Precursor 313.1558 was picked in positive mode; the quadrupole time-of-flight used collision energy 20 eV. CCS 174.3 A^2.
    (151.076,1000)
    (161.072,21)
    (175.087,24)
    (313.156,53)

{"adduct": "[M+H]+", "formula": "C18H20N2O3", "precursor_ion": "C18H21N2O3+", "groups": "lactam, methoxy, aniline nitrogen, benzene ring", "smiles": "COc1cc(CNc2ccc3c(c2)C(=O)NCC3)cc(OC)c1"}
